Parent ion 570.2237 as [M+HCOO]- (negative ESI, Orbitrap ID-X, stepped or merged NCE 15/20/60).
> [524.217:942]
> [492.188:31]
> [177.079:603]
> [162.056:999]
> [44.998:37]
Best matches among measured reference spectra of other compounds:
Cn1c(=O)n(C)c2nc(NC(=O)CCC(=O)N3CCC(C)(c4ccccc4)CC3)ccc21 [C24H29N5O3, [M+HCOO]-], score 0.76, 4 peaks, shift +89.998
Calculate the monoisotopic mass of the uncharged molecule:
525.2264
Which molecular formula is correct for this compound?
C31H31N3O5
Formula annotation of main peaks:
524.217 C31H30N3O5-; 177.079 C10H11NO2-; 162.056 C9H8NO2-
In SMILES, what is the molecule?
COc1ccc(C2Nc3ccccc3C(=O)N2Cc2ccco2)cc1COc1c(C)cc(NC(C)=O)cc1C
